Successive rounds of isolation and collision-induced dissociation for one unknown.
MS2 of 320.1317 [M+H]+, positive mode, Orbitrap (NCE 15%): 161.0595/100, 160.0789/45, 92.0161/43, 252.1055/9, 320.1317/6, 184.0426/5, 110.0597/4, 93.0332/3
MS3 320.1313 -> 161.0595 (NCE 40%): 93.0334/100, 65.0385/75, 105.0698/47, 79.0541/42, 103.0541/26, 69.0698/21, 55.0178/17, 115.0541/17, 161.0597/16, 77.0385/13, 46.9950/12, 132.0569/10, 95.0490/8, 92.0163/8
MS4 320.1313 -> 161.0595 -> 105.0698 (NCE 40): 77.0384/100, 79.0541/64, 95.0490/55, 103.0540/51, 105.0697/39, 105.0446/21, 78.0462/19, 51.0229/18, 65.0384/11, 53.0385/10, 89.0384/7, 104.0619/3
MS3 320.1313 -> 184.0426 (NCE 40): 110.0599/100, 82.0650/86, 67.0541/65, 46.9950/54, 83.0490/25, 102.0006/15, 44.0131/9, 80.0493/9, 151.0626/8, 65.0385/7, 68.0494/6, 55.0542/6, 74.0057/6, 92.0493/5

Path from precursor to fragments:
C17H22NO3S+ -(C7H13NOS)-> C10H9O2+ -(C2O2)-> C8H9+
C17H22NO3S+ -(C9H12O)-> C8H10NO2S+
Question: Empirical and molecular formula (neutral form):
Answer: C17H21NO3S
Question: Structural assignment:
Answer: O=C(CSC1CCCC1)NCC(c1ccco1)c1ccco1
